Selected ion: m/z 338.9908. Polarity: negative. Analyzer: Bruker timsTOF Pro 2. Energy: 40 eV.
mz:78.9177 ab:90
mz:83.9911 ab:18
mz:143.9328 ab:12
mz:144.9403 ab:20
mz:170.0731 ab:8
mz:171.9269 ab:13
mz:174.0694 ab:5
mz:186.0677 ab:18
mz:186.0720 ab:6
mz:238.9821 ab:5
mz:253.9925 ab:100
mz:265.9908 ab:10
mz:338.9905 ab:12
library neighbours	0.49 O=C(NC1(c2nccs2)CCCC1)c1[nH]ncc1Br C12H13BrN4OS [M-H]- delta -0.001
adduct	[M-H]-
formula	C12H13BrN4OS
groups	amide, piperidine, pyrazole, thiazole, aryl bromide
smiles	O=C(c1[nH]ncc1Br)N1CCCCC1c1nccs1
